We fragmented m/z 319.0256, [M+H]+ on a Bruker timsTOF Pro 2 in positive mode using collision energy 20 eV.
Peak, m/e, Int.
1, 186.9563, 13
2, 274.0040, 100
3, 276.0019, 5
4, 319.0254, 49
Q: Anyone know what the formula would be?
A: C12H13BrF2N2O
Q: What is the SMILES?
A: C(N)(=O)C1CC(F)CN1Cc1cc(F)cc(Br)c1
Q: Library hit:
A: (2S,4R)-1-[(3-bromo-5-fluorophenyl)methyl]-4-fluoropyrrolidine-2-carboxamide
